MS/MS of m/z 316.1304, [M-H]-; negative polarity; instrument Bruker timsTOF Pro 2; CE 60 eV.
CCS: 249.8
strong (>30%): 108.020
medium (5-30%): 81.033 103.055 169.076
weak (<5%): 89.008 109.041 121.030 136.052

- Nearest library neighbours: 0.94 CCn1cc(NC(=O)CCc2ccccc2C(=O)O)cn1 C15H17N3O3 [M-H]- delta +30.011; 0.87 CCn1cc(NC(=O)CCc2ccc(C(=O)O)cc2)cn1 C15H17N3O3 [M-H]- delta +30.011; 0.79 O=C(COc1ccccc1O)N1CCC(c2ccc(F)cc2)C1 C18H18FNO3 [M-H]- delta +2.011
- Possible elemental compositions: C16H19N3O4 (+0.4 ppm), C8H21ClFN7O3 (-0.5 ppm), C10H20N7O3P (+3.6 ppm), C11H19F4N3O3 (+4.5 ppm); 41 CHNOPSFCl formulas within 10 ppm
- Which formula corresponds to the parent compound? C16H19N3O4
- Top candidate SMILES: C(CC(=O)Nc1cnn(CCOC)c1)c1ccccc1C(=O)O
